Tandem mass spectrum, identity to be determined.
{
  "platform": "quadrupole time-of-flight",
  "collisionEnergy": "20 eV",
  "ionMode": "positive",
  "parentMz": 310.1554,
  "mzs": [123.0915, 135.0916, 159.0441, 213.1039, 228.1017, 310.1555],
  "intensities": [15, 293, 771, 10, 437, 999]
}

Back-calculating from [M+H]+, 310.1554 - 1.0073 yields a neutral mass of 309.1481 Da.
27 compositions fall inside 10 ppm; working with C18H19N3O2 (+1.3 ppm; RDBE 11).
Sub-formulas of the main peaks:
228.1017 C14H14NO2+, loss of C4H6N2
159.0441 C10H7O2+, loss of C8H13N3
135.0916 C8H11N2+, loss of C10H9NO2
Possible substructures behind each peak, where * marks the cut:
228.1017 *C1CCCN1C(=O)c1cc2cc(C)ccc2o1
159.0441 *C(=O)c1cc2cc(C)ccc2o1
135.0916 *CCCC(*)c1cnn(C)c1
The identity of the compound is Cc1ccc2oc(C(=O)N3CCCC3c3cnn(C)c3)cc2c1, formula C18H19N3O2.
